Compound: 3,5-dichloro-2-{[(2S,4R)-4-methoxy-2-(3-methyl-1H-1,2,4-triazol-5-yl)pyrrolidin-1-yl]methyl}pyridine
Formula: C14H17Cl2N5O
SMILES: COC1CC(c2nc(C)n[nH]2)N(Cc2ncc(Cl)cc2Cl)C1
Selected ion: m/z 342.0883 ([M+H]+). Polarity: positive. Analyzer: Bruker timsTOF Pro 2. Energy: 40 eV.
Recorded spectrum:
{"mzs": [73.053, 80.050, 84.056, 123.995, 133.064, 134.072, 147.972, 159.972, 173.988, 191.038, 195.125, 200.999, 227.014, 259.041],
 "intensities": [31, 25, 58, 25, 60, 78, 51, 650, 23, 22, 34, 40, 1000, 266],
 "ion": ["", "C5H6N+", "C3H6N3+", "C6H3ClN+", "", "C7H8N3+", "C5H4Cl2N+", "C6H4Cl2N+", "C7H6Cl2N+", "C10H8ClN2+", "C9H15N4O+", "C8H7Cl2N2+", "C10H9Cl2N2+", "C11H13Cl2N2O+"]}
